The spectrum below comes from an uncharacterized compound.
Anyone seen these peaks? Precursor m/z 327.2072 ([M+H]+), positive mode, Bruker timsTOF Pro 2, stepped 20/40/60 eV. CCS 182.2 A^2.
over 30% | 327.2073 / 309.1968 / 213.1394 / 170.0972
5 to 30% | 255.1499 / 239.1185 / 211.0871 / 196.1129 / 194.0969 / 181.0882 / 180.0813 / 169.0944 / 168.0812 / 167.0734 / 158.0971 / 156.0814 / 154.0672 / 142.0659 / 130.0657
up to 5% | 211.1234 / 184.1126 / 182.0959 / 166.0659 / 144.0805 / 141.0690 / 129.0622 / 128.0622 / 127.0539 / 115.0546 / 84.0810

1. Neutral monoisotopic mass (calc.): 326.1994
2. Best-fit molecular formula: C20H26N2O2
3. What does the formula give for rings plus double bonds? 9
4. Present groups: amide, alcohol, benzene ring, pyridine, piperidine
5. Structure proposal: CC(C)C(O)CC(=O)N1CCC(c2cccc3cnccc23)CC1
